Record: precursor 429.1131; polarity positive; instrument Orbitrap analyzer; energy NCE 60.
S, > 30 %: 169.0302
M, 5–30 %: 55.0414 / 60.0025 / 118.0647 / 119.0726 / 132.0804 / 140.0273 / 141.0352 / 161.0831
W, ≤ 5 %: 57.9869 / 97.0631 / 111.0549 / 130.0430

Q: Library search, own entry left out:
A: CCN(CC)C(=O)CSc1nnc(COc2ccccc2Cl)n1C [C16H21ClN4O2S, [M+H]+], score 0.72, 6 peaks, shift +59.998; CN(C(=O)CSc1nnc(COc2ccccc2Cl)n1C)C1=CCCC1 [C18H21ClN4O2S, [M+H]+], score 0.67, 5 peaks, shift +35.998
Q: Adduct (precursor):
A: [M+H]+
Q: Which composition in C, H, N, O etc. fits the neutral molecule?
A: C21H21ClN4O2S
Q: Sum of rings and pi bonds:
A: 13
Q: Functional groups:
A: amide; thioether; benzene ring; aryl chloride
Q: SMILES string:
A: Cc1cc(OCc2nnc(SCC(=O)N3CCc4ccccc43)n2C)ccc1Cl
